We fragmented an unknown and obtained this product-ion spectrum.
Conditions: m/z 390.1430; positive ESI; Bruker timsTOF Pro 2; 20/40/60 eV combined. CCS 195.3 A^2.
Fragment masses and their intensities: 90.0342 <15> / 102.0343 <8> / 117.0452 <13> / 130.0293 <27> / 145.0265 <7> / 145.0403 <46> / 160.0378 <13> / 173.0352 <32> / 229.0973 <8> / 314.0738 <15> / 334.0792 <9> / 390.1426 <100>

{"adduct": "[M+H]+", "formula": "C20H18F3N3O2", "groups": "amide, benzene ring, trifluoromethyl", "smiles": "CCCCn1nc(C(=O)Nc2cccc(C(F)(F)F)c2)c2ccccc2c1=O"}
